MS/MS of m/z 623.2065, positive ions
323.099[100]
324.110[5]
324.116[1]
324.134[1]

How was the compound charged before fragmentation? [2M+Na]+. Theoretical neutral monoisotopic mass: 300.1086. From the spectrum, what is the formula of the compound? C14H15F3N2O2. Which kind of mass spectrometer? Bruker timsTOF Pro 2. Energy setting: 40 eV. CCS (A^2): 264.6.
